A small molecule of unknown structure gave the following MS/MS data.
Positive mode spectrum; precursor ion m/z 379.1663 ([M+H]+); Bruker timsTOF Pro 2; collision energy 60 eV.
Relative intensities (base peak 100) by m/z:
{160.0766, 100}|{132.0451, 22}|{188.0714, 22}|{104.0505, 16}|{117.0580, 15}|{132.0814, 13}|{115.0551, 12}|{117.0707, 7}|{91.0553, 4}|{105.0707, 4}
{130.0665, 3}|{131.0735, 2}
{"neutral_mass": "378.1580", "precursor_ion": "C22H23N2O4+", "fragments": "188.0714 C11H10NO2+; 160.0766 C10H10NO+; 132.0451 C8H6NO+", "diagnostic_ions": "91.0553 = benzyl/tropylium", "formula": "C22H22N2O4", "rdbe": "13", "groups": "carboxylic acid; amide; lactam; benzene ring; pyrrolidine", "smiles": "O=C(O)C1CN(C(=O)c2cccc(N3CCCC3=O)c2)CC1c1ccccc1"}
